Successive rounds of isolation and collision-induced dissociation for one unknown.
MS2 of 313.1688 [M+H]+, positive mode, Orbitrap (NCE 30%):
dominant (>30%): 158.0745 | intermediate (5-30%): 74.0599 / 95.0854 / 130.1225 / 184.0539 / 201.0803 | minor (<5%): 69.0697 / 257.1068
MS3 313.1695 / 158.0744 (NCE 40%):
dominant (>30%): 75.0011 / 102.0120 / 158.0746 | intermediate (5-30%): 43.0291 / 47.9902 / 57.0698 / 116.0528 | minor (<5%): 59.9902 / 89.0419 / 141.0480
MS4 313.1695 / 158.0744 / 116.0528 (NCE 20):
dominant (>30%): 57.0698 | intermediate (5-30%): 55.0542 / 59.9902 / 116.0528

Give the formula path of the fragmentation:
C14H25N4O2S+, minus C8H13NO2 gives C6H12N3S+, minus CH2N2 gives C5H10NS+
Which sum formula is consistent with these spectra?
C14H24N4O2S
Annotated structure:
CC1(C)CC(NC(=O)Nc2nnc(C(C)(C)C)s2)CCO1
